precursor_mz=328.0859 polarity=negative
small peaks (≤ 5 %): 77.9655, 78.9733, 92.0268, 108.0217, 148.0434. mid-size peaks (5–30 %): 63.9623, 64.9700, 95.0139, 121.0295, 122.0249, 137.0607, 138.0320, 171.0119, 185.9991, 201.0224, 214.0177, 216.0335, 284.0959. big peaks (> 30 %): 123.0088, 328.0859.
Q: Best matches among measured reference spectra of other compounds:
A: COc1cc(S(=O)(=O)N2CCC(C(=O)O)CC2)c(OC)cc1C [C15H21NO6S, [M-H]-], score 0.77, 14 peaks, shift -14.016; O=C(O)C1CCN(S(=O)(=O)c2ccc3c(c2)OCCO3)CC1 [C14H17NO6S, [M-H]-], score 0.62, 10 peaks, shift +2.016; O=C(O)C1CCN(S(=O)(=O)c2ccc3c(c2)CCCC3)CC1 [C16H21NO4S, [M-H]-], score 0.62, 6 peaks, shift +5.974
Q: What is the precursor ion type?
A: [M-H]-
Q: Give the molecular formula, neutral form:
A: C14H19NO6S
Q: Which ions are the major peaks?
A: 284.0959 C13H18NO4S-; 216.0335 C8H10NO4S-; 63.9623 O2S-
Q: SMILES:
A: O=S(=O)(c1ccc(OC)cc1OC)N1CCC(C(=O)O)CC1
Q: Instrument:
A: Orbitrap ID-X, MSn scans merged into one pseudo-MS2
Q: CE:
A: merged NCE 20/40/45/60
